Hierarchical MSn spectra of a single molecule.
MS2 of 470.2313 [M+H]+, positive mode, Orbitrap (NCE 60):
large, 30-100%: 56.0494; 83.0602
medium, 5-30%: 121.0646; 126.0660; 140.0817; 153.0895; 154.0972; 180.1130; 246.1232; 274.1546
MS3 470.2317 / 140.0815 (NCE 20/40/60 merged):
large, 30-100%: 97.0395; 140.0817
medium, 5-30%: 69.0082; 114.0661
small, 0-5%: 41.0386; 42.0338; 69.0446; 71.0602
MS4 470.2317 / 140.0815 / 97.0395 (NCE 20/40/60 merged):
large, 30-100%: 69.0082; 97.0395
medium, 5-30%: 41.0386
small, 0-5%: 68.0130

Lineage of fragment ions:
C25H33ClN5O2+, minus C19H23ClN2O gives C6H10N3O+, minus C2H5N gives C4H5N2O+
Formula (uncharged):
C25H32ClN5O2
Compound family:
Organoheterocyclic compounds > Diazinanes > Piperazines
Name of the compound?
nefazodone
2D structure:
CCc1nn(CCCN2CCN(c3cccc(Cl)c3)CC2)c(=O)n1CCOc1ccccc1
